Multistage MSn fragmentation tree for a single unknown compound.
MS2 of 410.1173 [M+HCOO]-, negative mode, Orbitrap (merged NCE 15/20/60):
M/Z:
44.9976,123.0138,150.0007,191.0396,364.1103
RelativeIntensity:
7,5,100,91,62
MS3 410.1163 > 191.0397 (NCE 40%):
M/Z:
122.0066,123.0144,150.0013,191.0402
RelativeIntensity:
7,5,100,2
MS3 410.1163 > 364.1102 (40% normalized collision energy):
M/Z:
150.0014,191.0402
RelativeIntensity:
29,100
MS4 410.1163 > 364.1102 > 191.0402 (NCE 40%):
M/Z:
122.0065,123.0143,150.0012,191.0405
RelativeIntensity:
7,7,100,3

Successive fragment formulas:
C21H20N3O4S- -(CH2O2)-> C20H18N3O2S- -(C10H9N2O)-> C10H9NOS-
- Neutral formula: C20H19N3O2S
- Can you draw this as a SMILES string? Cc1ccccc1-c1nnc(CSc2ccc(NC(=O)C3CC3)cc2)o1
- Name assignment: N-[4-({[5-(2-METHYLPHENYL)-1,3,4-OXADIAZOL-2-YL]METHYL}SULFANYL)PHENYL]CYCLOPROPANECARBOXAMIDE
